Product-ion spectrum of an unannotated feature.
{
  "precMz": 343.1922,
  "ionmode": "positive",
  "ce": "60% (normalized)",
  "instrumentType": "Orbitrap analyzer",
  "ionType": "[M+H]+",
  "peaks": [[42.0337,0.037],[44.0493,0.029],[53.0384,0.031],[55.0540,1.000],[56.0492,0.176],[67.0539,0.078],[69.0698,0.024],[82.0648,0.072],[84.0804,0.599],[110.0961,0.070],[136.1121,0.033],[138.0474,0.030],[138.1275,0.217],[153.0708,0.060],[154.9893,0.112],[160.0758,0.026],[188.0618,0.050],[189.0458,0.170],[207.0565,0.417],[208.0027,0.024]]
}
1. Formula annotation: C19H23FN4O
2. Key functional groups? amide; tertiary amine; benzene ring; piperidine; pyrazole; aryl fluoride
3. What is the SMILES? O=C(NC1CCN(CC2CC2)CC1)c1ccn(-c2ccc(F)cc2)n1
